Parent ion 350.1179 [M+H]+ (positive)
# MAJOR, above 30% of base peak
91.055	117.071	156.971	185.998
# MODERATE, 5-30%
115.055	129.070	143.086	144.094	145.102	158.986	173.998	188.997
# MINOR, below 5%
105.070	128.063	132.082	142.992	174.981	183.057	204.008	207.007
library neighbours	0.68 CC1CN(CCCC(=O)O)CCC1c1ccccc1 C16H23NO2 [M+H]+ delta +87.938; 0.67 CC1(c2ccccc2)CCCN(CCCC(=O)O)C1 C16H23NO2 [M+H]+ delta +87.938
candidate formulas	C18H21Cl2N3 (-1.8 ppm), C16H19N3O4S (+2.9 ppm), C13H18ClF2N5O2 (-3.1 ppm); 88 CHNOPSFCl formulas within 10 ppm
formula	C16H19N3O4S
smiles	S(=O)(=O)(c1cc(C(=O)OC)n[nH]1)N1CCCC(c2ccccc2)C1
instrument	Bruker timsTOF Pro 2
collision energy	40 eV
ccs	181.1
